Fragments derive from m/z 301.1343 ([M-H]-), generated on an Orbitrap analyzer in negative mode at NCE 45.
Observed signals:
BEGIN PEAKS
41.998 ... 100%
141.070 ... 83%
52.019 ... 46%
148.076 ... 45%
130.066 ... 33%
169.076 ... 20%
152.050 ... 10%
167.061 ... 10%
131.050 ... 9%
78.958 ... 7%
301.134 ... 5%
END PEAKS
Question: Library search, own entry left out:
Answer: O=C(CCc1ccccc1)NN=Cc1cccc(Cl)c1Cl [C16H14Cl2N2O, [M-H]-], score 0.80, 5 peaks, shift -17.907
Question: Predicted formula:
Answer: C20H18N2O
Question: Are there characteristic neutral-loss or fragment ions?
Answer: 41.998 = cyanate
Question: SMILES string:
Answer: O=C(CCc1ccccc1)NN=Cc1cccc2ccccc12
